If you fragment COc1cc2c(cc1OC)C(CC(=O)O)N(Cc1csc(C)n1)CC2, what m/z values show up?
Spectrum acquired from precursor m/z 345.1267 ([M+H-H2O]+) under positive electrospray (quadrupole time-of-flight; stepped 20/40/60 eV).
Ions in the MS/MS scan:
345.1249	22 <C18H21N2O3S+>
275.0834	100 <C14H15N2O2S+>
153.0589	6
152.0511	3
138.0355	3 <C7H8NS+>
122.0241	18
95.0371	20 <C5H5NO+>
94.0293	8 <C5H4NO+>
77.0267	2
71.0499	2
Collision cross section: 176.9
